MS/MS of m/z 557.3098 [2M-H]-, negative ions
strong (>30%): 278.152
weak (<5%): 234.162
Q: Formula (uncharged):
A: C14H21N3O3
Q: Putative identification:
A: 4-[3-(1-methyl-1H-pyrazol-3-yl)propanamido]cyclohexane-1-carboxylic acid
Q: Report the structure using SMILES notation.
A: Cn1ccc(CCC(=O)NC2CCC(C(=O)O)CC2)n1
Q: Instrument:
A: Bruker timsTOF Pro 2
Q: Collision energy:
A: 40 eV
Q: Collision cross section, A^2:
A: 234.7
